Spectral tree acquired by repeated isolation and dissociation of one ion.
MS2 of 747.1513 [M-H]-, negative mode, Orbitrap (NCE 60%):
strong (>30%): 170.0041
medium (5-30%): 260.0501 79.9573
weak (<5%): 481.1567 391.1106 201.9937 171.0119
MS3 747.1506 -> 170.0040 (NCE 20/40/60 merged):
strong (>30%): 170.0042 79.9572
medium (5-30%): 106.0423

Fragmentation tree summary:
C37H35N2O9S3- -(C30H29N2O6S2)-> C7H6O3S-
- Top-ranked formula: C37H36N2O9S3
- Top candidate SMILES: CCN(Cc1cccc(S(=O)(=O)[O-])c1)c1ccc(C(=C2C=CC(=[N+](CC)Cc3cccc(S(=O)(=O)O)c3)C=C2)c2ccccc2S(=O)(=O)O)cc1
- What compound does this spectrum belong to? Brillant blue
